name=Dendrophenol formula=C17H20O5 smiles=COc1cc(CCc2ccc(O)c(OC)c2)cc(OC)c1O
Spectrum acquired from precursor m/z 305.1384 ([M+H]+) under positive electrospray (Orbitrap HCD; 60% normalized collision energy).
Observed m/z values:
{91.0538, 1000} [C7H7+] / {95.0487, 129} [C6H7O+] / {103.0539, 109} [C8H7+] / {119.0487, 295} [C8H7O+] / {121.0644, 104} [C8H9O+] / {137.0594, 279} [C8H9O2+] / {151.0749, 103} [C9H11O2+]
